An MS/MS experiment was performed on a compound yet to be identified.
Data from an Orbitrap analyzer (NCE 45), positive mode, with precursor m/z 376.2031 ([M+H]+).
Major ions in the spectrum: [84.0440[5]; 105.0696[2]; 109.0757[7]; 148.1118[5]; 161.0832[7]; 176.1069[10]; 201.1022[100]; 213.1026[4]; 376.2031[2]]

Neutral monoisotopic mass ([M+H]+): 376.2031 - 1.0073 = 375.1958 Da
Neutral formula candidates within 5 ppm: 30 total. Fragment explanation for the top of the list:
C20H26FN3O3 0.0 ppm, 100%
C17H31Cl2N5 +0.5 ppm, 96%
C23H25N3O2 +3.1 ppm, 100%
Coverage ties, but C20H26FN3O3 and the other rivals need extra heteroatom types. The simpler C23H25N3O2 is right (+3.1 ppm; RDBE 13).
Interpretation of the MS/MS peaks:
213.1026 C13H13N2O+, loss of C10H13NO
201.1022 C12H13N2O+, loss of C11H13NO
176.1069 C11H14NO+, loss of C12H12N2O
161.0832 C10H11NO+, loss of C13H15N2O
148.1118 C10H14N+, loss of C13H12N2O2
109.0757 C6H9N2+, loss of C17H17NO2
Structural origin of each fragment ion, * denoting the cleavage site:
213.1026 *COc1cc(C)nc(-c2ccc(C)cc2)n1
201.1022 *Oc1cc(C)nc(-c2ccc(C)cc2)n1
176.1069 *CC(=O)Nc1c(C)cc(C)cc1C
161.0832 *C(=O)Nc1c(C)cc(C)cc1C
The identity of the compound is Cc1ccc(-c2nc(C)cc(OCC(=O)Nc3c(C)cc(C)cc3C)n2)cc1, formula C23H25N3O2.
